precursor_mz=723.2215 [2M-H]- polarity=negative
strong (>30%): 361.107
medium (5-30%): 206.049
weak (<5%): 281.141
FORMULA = C17H19ClN4O3
RDBE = 10
GROUPS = carboxylic acid; amide; benzene ring; piperidine; aryl chloride
SMILES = CCc1nc(C(=O)N2CCCCC2C(=O)O)nn1-c1ccccc1Cl
NAME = (2R)-1-[1-(2-chlorophenyl)-5-ethyl-1H-1,2,4-triazole-3-carbonyl]piperidine-2-carboxylic acid
INSTRUMENT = Bruker timsTOF Pro 2
COLLISION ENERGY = 40 eV
CCS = 252.8
